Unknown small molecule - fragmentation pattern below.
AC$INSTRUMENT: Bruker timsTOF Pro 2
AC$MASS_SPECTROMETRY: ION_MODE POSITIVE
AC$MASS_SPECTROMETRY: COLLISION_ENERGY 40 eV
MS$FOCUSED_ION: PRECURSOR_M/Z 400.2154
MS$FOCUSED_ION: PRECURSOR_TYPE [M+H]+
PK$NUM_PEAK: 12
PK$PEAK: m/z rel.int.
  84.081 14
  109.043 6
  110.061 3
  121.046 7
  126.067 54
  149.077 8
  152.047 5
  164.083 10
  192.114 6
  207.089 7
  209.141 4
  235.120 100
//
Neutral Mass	399.2071
Precursor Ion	C21H27FN5O2+
Fragments	235.120 C11H15N4O2+; 207.089 C9H11N4O2+; 149.077 C10H10F+; 121.046 C8H6F+; 109.043 C7H6F+; 84.081 C5H10N+
Diagnostic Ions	109.043 = fluorobenzyl, 84.081 = tetrahydropyridinium (piperidine type)
Formula	C21H26FN5O2
Rdbe	11
Groups	methoxy, aniline nitrogen, urea, benzene ring, piperidine, pyrimidine, aryl fluoride
Smiles	COc1ccnc(NC2CCN(C(=O)NCC3(c4ccc(F)cc4)CC3)CC2)n1
